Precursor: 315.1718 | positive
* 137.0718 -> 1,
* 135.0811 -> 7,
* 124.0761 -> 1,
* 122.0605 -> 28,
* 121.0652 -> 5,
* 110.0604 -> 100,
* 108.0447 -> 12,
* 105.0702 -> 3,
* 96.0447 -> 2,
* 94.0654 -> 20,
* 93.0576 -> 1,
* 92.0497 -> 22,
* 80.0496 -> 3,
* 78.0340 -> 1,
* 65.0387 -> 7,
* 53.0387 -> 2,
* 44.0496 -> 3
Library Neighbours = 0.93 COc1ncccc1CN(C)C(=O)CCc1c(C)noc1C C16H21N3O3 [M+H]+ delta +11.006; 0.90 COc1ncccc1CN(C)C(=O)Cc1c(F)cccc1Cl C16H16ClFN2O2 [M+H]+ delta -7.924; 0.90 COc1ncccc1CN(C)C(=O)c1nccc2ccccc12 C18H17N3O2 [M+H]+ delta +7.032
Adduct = [M+H]+
Candidate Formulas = C15H29ClF2S (-0.4 ppm), C11H28ClN4O2P (+2.2 ppm), C11H22N8OS (+2.5 ppm), C10H27ClN6OS (-3.3 ppm), C18H22N2O3 (+4.7 ppm); 19 CHNOPSFCl formulas within 5 ppm
Formula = C18H22N2O3
Groups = amide; methoxy; benzene ring; pyridine
Smiles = COc1cccc(CCC(=O)N(C)Cc2cccnc2OC)c1
Name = 3-(3-METHOXYPHENYL)-N-[(2-METHOXYPYRIDIN-3-YL)METHYL]-N-METHYLPROPANAMIDE
Instrument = Orbitrap ID-X
Collision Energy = NCE 60
